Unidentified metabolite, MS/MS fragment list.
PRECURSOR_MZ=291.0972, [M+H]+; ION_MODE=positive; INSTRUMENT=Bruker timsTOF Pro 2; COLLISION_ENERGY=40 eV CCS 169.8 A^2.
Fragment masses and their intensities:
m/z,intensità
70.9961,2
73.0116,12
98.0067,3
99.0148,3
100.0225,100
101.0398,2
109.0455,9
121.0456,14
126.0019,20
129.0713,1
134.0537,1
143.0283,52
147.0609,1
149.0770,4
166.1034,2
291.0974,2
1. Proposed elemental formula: C15H15FN2OS
2. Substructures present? amide; benzene ring; thiazole; aryl fluoride
3. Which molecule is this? N-{[1-(4-fluorophenyl)cyclopropyl]methyl}-4-methyl-1,3-thiazole-5-carboxamide
4. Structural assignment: Cc1ncsc1C(=O)NCC1(c2ccc(F)cc2)CC1
